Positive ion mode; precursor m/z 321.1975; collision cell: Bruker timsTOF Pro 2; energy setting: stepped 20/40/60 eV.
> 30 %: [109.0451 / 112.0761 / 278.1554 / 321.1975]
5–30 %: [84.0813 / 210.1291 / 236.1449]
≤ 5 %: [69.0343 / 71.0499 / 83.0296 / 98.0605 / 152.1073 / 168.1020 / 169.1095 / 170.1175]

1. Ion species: [M+H]+
2. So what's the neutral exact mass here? 320.1900
3. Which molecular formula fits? C18H25FN2O2
4. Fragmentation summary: 278.1554 C16H21FNO2+; 112.0761 C6H10NO+; 109.0451 C7H6F+
5. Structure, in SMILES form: Fc1ccc(COC2CCN(C(=O)C3CCNC3C)CC2)cc1
